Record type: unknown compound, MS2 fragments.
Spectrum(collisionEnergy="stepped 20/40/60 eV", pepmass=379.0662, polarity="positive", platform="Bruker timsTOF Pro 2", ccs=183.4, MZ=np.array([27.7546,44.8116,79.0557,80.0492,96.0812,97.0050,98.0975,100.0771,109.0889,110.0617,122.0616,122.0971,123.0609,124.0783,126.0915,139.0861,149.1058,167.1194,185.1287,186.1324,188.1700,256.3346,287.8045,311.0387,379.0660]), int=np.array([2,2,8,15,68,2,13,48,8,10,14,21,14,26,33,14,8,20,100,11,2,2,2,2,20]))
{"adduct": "[M+H]+", "formula": "C15H20Cl2N2O3S", "smiles": "NC(=O)CC1(O)CCCN(CCS(=O)c2cc(Cl)ccc2Cl)C1"}
